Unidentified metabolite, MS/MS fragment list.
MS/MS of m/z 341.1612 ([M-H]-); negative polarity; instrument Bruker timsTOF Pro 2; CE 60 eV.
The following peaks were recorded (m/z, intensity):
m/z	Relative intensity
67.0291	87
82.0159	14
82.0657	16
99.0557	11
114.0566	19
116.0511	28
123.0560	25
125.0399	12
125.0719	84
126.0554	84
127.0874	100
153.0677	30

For [M-H]- the neutral molecule weighs 341.1612 + 1.0073 = 342.1685.
Formula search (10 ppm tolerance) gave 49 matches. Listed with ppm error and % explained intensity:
C12H23N8O2P +0.9 ppm, 100%
C18H22N4O3 -2.1 ppm, 100%
C11H19FN10O2 +2.4 ppm, 100%
Coverage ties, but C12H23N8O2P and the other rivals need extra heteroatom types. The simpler C18H22N4O3 is right (-2.1 ppm; RDBE 10).
Identify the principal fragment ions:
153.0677 C7H9N2O2-, loss of C11H12N2O
127.0874 C6H11N2O-, loss of C12H10N2O2
126.0554 C6H8NO2-, loss of C12H13N3O
125.0719 C6H9N2O-, loss of C12H12N2O2
67.0291 C3H3N2-, loss of C15H18N2O3
The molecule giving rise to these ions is O=C(CN1CCCC1C(=O)O)NCc1ccccc1Cn1cccn1 (C18H22N4O3).
